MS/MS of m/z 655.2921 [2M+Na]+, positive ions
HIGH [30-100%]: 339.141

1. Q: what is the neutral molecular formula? C14H19F3N4O
2. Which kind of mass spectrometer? Bruker timsTOF Pro 2
3. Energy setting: stepped 20/40/60 eV
4. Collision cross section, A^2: 258.6
